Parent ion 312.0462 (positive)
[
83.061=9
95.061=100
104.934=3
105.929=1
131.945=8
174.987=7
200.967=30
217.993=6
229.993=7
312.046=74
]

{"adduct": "[M+H]+", "formula": "C11H14BrN5O", "precursor_ion": "C11H15BrN5O+", "fragments": "229.993 C7H9BrN3O+; 200.967 C6H6BrN2O+; 174.987 C5H8BrN2+; 95.061 C5H7N2+; 83.061 C4H7N2+", "groups": "amide; pyrazole; aryl bromide", "smiles": "N(Cc1cnn(C)c1)C(=O)c1c(Br)c(C)nn1C", "instrument": "Bruker timsTOF Pro 2", "collision_energy": "stepped 20/40/60 eV", "ccs": "168.9"}
